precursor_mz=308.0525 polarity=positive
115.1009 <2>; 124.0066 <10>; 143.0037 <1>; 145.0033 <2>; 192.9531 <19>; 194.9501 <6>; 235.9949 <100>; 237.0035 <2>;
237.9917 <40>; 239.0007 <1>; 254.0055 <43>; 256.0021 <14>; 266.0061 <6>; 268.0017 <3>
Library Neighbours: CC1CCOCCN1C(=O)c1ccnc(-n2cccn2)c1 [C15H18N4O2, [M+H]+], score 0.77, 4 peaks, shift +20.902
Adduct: [M+H]+
Neutral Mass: 307.0445
Formula: C12H15ClFNO3S
Smiles: CC1CCOCCN1S(=O)(=O)c1c(F)cccc1Cl
Instrument: Bruker timsTOF Pro 2
Collision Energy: 20 eV
Ccs: 153.7
